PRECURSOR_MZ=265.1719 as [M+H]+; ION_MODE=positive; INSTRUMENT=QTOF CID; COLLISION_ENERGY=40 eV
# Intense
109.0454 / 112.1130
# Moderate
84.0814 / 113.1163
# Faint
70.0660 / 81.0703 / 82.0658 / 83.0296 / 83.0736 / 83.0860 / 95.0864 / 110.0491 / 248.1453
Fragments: 112.1130 C7H14N+; 109.0454 C7H6F+; 84.0814 C5H10N+
Formula: C15H21FN2O
Rdbe: 6
Groups: amide, primary amine, benzene ring, piperidine, aryl fluoride
Name: 1-[3-(1-aminoethyl)piperidin-1-yl]-2-(3-fluorophenyl)ethan-1-one
Smiles: CC(N)C1CCCN(C(=O)Cc2cccc(F)c2)C1
